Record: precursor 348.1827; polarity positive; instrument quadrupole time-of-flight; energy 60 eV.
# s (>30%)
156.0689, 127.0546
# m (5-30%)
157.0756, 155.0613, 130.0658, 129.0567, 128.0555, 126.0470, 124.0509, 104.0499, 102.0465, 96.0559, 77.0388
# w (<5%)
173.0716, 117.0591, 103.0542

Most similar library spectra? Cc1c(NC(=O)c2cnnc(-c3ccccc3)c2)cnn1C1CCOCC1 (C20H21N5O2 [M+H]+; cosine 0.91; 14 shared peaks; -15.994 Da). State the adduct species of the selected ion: [M+H]+. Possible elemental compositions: C20H21N5O (+2.3 ppm), C12H25N7O3S (+4.2 ppm), C15H27FN3O3P (-5.7 ppm); 39 CHNOPSFCl formulas within 10 ppm. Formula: C20H21N5O. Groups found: amide; benzene ring; pyrazole. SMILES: Cc1c(NC(=O)c2cnnc(-c3ccccc3)c2)cnn1C1CCCC1. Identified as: N-(1-cyclopentyl-5-methyl-1H-pyrazol-4-yl)-6-phenylpyridazine-4-carboxamide.
